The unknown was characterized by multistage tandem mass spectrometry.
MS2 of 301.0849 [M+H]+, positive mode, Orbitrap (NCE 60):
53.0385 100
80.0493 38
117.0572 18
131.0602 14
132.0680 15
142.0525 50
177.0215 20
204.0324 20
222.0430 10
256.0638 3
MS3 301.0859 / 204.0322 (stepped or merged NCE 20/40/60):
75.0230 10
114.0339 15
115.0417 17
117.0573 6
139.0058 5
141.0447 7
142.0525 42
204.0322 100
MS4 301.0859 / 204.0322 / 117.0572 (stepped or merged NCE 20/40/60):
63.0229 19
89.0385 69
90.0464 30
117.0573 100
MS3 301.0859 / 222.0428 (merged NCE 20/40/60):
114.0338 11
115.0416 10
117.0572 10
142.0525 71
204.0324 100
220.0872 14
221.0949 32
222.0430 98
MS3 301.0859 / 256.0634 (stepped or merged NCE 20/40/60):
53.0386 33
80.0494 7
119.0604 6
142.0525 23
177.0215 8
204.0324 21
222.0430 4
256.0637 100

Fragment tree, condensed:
C15H14ClN4O+, minus C5H7NO gives C10H7ClN3+
C15H14ClN4O+, minus C5H5N gives C10H9ClN3O+
C15H14ClN4O+, minus CH3NO gives C14H11ClN3+
Q: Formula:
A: C15H13ClN4O
Q: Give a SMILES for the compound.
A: N#CC1(CC(=O)Nc2ccn(-c3ccccc3Cl)n2)CC1
